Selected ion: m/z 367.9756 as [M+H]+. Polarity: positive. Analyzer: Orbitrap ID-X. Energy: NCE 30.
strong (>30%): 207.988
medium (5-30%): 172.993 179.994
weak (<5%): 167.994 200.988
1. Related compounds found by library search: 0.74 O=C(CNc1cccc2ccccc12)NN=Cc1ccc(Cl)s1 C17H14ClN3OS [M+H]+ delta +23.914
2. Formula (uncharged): C14H10ClN3OS3
3. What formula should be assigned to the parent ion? C14H11ClN3OS3+
4. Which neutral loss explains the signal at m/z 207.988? C5H5ClN2S
5. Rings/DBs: 11
6. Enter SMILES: O=C(CSc1nc2ccccc2s1)NN=Cc1ccc(Cl)s1
